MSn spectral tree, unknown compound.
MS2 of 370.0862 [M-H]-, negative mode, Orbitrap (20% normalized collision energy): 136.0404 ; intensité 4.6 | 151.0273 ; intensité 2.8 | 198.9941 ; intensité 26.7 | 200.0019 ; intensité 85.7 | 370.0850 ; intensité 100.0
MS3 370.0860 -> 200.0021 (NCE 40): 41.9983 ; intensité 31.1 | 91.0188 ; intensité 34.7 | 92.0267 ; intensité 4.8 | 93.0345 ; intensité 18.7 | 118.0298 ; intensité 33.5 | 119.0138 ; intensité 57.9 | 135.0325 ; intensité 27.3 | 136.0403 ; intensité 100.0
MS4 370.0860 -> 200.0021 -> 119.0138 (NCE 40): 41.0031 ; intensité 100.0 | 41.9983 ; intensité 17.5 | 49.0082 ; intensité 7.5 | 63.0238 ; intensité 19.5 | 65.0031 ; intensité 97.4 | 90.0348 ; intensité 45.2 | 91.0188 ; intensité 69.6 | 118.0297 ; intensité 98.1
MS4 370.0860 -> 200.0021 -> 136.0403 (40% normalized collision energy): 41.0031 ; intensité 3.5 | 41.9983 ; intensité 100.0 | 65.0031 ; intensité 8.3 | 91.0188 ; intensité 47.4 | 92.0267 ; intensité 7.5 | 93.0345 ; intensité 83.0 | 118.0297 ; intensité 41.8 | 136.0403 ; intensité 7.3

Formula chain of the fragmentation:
C18H16N3O4S- -(C11H10N2)-> C7H6NO4S- -(H3NO2S)-> C7H3O2-
C18H16N3O4S- -(C11H10N2)-> C7H6NO4S- -(O2S)-> C7H6NO2-
1. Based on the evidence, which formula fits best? C18H17N3O4S
2. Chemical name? CD73-IN-1
3. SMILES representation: c1c(S(=O)(=O)Nc2ccc3cc(C4CC4)[nH]c3c2)ccc(O)c1C(N)=O
